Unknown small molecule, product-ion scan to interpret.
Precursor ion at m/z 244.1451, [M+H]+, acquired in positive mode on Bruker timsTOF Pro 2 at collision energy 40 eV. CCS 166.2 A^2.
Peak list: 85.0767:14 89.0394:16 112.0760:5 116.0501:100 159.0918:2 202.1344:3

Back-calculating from [M+H]+, 244.1451 - 1.0073 yields a neutral mass of 243.1378 Da.
Of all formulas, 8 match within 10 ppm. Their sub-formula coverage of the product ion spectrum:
C11H18FN3O2 -2.0 ppm, 16%
C14H17N3O +2.7 ppm, 100%
C7H14FN9 +9.1 ppm, 100%
Candidates C14H17N3O and C7H14FN9 explain the spectrum equally; C14H17N3O is correct (+2.7 ppm, RDBE 8).
Explaining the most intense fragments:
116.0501 C8H6N+, loss of C6H12N2O
112.0760 C6H10NO+, loss of C8H8N2
89.0394 C7H5+, loss of C7H13N3O
85.0767 C4H9N2+, loss of C10H9NO
Substructures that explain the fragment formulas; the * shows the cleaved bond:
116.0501 *Cc1cccc(C#N)c1
112.0760 *CCN(CC*)C(C)=O
89.0394 *Cc1cccc(*)c1
85.0767 *N1CCN(*)CC1
What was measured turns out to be CC(=O)N1CCN(Cc2cccc(C#N)c2)CC1, i.e. C14H17N3O.
